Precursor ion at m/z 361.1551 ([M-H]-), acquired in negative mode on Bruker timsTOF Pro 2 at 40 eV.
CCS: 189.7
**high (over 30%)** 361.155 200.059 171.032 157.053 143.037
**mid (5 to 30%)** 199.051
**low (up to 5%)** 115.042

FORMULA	C22H22N2O3
SMILES	O=C(NCC1(c2ccccc2)CCOCC1)c1c[nH]c2ccccc2c1=O
NAME	4-oxo-N-[(4-phenyloxan-4-yl)methyl]-1,4-dihydroquinoline-3-carboxamide
